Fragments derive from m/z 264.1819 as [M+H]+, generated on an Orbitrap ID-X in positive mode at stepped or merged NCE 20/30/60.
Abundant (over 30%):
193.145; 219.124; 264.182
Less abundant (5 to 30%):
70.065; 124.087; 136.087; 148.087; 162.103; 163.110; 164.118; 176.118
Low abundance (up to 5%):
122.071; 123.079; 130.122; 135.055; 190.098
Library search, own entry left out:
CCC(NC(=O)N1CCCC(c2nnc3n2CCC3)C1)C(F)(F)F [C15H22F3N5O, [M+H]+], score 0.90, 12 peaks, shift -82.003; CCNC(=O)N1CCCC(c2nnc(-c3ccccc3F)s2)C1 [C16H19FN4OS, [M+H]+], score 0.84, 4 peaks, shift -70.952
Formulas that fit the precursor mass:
C13H21N5O (+0.1 ppm), C13H29NS2 (+1.8 ppm), C10H22FN5O2 (-4.3 ppm)
Elemental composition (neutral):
C13H21N5O
Groups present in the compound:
urea, piperidine
Write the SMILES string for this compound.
CCNC(=O)N1CCCC(c2nnc3n2CCC3)C1
